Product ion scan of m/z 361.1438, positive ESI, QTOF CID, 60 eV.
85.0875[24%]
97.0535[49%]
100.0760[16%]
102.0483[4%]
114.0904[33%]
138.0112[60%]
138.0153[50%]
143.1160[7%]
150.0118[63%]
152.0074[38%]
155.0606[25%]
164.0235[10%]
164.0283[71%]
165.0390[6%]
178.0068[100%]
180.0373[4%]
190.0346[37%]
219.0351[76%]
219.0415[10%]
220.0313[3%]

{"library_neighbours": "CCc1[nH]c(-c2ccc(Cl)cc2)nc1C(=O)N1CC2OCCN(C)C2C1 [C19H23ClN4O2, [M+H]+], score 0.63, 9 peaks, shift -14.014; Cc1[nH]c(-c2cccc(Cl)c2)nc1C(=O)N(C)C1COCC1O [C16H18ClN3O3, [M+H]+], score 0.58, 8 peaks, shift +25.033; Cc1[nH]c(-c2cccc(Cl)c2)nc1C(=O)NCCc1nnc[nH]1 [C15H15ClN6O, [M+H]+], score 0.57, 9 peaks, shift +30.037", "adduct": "[M+H]+", "formula": "C18H21ClN4O2", "diagnostic_ions": "100.0760 = methylene-morpholinium", "smiles": "Clc1cccc(-c2nc(C(=O)N3CC4OCCN(C)C4C3)c(C)[nH]2)c1", "name": "4-[(4aS,7aR)-4-methyl-octahydropyrrolo[3,4-b][1,4]oxazine-6-carbonyl]-2-(3-chlorophenyl)-5-methyl-1H-imidazole"}
